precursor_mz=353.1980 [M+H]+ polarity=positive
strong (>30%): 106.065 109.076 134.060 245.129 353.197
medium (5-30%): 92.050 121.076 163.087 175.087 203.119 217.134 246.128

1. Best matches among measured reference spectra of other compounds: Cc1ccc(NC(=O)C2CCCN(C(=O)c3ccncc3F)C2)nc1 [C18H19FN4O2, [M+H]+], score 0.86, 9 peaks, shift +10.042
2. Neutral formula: C20H24N4O2
3. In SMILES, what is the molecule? C1CCC(C(=O)Nc2ncccc2C)CN1Cc1ccc(C(N)=O)cc1
4. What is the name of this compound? 1-[(4-carbamoylphenyl)methyl]-N-(3-methylpyridin-2-yl)piperidine-3-carboxamide
5. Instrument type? Bruker timsTOF Pro 2
6. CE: 20/40/60 eV combined
7. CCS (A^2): 186.3
